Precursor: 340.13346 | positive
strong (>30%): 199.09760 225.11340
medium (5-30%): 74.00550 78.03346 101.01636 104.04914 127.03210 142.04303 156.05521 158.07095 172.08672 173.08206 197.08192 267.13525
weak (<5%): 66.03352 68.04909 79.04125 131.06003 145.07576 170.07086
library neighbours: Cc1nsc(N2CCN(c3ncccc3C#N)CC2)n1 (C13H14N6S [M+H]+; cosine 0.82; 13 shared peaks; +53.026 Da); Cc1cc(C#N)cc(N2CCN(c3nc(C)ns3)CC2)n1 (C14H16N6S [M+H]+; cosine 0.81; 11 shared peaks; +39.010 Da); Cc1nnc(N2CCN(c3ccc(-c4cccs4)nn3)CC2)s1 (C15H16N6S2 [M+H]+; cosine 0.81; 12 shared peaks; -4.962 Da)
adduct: [M+H]+
neutral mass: 339.1266
formula: C16H17N7S
fragments: 225.11340 C13H13N4+, 199.09760 C11H11N4+, 142.04303 C5H8N3S+
smiles: Cc1nsc(N2CCN(c3ccc(-c4cccnc4)nn3)CC2)n1
instrument: Orbitrap ID-X
collision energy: NCE 60%
